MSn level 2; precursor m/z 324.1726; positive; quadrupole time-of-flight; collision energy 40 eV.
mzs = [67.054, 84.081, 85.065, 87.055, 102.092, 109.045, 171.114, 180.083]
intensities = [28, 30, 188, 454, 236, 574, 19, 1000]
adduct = [M+H]+
formula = C16H22FN3O3
smiles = O=C(Cc1ccc(F)cc1)NCCNC(=O)NCC1CCCO1
